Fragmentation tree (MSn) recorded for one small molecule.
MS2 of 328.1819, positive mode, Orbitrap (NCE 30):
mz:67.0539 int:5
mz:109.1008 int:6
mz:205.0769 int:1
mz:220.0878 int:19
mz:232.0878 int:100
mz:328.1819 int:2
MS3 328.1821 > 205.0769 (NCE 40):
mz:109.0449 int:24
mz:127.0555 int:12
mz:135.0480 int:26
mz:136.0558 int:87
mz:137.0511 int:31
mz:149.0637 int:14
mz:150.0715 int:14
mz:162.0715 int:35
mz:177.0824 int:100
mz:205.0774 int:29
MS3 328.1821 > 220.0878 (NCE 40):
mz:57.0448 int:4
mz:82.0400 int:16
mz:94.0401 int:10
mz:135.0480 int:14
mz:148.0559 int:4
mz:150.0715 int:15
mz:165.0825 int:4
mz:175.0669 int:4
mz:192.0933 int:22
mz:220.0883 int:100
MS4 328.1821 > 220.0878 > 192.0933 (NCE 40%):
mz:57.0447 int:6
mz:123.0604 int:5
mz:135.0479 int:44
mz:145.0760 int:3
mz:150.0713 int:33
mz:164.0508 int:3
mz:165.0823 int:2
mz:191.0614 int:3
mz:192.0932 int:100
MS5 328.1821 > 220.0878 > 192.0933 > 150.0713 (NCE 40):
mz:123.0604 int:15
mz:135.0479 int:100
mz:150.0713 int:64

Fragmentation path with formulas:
C19H23FN3O+ -(C8H13N)-> C11H10FN2O+
C19H23FN3O+ -(C8H12)-> C11H11FN3O+ -(CO)-> C10H11FN3+ -(CH2N2)-> C9H9FN+
1. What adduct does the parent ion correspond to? [M+H]+
2. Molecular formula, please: C19H22FN3O
3. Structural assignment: Cc1ccc(-n2ccnc(NCCC3=CCCCC3)c2=O)cc1F
